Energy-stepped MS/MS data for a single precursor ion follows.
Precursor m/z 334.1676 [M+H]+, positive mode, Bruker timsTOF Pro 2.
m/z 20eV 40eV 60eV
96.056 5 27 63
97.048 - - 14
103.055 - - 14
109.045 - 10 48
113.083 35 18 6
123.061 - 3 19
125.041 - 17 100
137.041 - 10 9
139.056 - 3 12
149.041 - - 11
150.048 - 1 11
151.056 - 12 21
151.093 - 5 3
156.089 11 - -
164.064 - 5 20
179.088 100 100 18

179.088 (C11H12FO+) is most intense at low collision energy but is overtaken by 125.041 (C7H6FO+) at high collision energy.
- Interpreted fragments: 179.088 C11H12FO+, 151.056 C9H8FO+, 149.041 C9H6FO+, 139.056 C8H8FO+, 137.041 C8H6FO+, 125.041 C7H6FO+, 123.061 C8H8F+, 113.083 C4H9N4+
- What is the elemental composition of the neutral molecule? C16H20FN5O2
- What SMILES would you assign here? Cn1cnc(CNC(=O)NC2CC(C)(C)Oc3cc(F)ccc32)n1
